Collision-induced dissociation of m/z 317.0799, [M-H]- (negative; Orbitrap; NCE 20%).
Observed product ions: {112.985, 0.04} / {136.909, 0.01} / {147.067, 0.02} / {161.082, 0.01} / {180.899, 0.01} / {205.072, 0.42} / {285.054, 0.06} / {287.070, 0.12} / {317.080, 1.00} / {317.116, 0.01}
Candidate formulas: C12H21ClF2O3S (+1.2 ppm), C15H23ClOS2 (-2.2 ppm), C15H15ClN4O2 (-3.7 ppm), C8H20ClN4O5P (+3.7 ppm); 39 CHNOPSFCl formulas within 5 ppm
Neutral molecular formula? C15H15ClN4O2
Structure, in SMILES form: CCC1=C(C(=O)OC)C(c2ccccc2Cl)N2NC=NC2=N1
